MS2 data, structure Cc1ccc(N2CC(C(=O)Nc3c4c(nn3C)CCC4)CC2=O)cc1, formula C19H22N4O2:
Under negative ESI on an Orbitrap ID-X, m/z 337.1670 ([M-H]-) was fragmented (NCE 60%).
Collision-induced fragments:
SMALL, below 5% | 41.9980 [CNO-] 80.9977 [C4HO2-] 106.0654 [C7H8N-] 107.0610 [C6H7N2-] 120.0809 [C8H10N-] 134.0717 [C7H8N3-] 158.0717 [C9H8N3-]
MEDIUM, 5-30% | 53.0027 [C3HO-] 136.0872 [C7H10N3-] 160.0758 [C10H10NO-] 174.1027 [C10H12N3-]
LARGE, above 30% of base peak | 190.0975 [C10H12N3O-] 218.0924 [C11H12N3O2-]
